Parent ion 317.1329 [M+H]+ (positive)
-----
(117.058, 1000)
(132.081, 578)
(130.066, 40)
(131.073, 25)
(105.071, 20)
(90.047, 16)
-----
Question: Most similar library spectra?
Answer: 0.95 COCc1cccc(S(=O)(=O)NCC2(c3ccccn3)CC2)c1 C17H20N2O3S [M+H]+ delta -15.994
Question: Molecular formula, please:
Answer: C17H20N2O2S
Question: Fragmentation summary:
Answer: 132.081 C9H10N+, 130.066 C9H8N+, 117.058 C8H7N+
Question: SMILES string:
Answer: CCc1ccccc1S(=O)(=O)NCC1(c2ccccn2)CC1
Question: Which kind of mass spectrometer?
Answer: Bruker timsTOF Pro 2
Question: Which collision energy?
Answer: 40 eV
Question: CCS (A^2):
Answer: 172.8
